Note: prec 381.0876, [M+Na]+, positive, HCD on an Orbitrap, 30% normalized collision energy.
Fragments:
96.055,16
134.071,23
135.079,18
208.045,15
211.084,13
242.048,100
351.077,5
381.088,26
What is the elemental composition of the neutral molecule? C18H18N2O4S. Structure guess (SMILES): COC(=O)c1ccc(CSc2ncc(CO)n2Cc2ccccc2)o1.
